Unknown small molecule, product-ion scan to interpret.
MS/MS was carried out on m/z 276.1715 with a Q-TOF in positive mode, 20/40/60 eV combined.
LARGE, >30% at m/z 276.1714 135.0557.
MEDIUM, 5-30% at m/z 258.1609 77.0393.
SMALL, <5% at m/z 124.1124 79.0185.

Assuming [M+H]+, what neutral mass results? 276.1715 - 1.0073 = 275.1642 Da.
10 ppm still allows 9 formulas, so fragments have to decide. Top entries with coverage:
C13H26NO3P -2.9 ppm, 92%
C15H21N3O2 +3.1 ppm, 100%
C14H26ClNO2 -3.6 ppm, 92%
The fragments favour C15H21N3O2 (+3.1 ppm; RDBE 7).
Fragment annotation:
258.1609 C15H20N3O+, loss of water (H2O)
135.0557 C7H7N2O+, loss of C8H15NO
77.0393 C6H5+, loss of C9H17N3O2
Assigned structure O=C(c1cc2n(n1)CCC2)N1CC2CCC(O)CC2C1; molecular formula C15H21N3O2.
